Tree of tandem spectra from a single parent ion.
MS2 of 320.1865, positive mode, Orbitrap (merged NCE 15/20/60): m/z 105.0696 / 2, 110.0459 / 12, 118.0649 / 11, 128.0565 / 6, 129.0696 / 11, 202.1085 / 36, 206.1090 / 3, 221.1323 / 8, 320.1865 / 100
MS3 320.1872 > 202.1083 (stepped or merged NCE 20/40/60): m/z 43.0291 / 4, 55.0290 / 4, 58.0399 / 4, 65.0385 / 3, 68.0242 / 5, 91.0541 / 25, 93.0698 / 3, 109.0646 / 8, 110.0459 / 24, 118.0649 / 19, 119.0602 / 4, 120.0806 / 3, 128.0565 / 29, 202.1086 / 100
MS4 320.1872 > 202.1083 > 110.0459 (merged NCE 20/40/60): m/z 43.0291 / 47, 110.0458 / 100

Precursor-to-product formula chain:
C19H22N5+ -(C9H10)-> C10H12N5+ -(C7H8)-> C3H4N5+
What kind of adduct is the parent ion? [M+H]+. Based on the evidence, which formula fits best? C19H21N5. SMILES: Cc1ccc(C2CC(c3cccc(C)c3)n3nc(N)nc3N2)cc1.
